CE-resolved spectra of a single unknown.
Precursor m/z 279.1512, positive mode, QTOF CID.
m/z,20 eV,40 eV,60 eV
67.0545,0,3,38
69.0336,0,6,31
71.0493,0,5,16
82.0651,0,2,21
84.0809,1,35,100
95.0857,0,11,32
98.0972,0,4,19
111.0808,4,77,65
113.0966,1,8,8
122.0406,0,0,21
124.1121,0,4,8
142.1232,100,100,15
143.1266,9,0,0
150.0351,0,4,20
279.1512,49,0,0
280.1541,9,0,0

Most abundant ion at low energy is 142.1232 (C8H16NO+); at high energy it is 84.0809 (C5H10N+).
- Adduct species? [M+H]+
- Fragment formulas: 150.0351 C8H5FNO+; 142.1232 C8H16NO+; 122.0406 C7H5FN+; 111.0808 C7H11O+; 98.0972 C6H12N+; 95.0857 C7H11+; 84.0809 C5H10N+; 82.0651 C5H8N+
- Which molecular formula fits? C15H19FN2O2
- Structure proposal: OCCCC1CCCN1Cc1nc2ccc(F)cc2o1
